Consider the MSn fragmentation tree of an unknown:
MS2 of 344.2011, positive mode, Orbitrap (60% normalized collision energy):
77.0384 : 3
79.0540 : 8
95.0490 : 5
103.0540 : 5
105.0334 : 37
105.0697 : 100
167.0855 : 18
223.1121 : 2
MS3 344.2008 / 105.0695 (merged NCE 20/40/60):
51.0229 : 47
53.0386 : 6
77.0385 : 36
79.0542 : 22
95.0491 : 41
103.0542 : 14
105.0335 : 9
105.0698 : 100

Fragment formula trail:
C24H26NO+, minus C16H17NO gives C8H9+
ADDUCT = [M+H]+
FORMULA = C24H25NO
SMILES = CC(c1ccccc1)N1CCC1C(O)(c1ccccc1)c1ccccc1
